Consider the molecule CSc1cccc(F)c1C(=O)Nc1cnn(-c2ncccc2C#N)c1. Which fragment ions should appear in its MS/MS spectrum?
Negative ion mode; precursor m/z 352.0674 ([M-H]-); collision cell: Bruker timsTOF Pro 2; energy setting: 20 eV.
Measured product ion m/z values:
mz <- c(95.030, 108.020, 121.012, 141.018, 166.996, 183.031, 202.021, 203.027, 210.042, 332.062, 352.067)
I <- c(6, 3, 4, 78, 4, 32, 5, 10, 100, 5, 97)
label <- c("C6H4F-", "C4H2N3O-", "C7H5S-", "C7H6FS-", NA, "C9H3N4O-", NA, NA, "C10H4N5O-", "C17H10N5OS-", "C17H11FN5OS-")
Collision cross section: 196.0
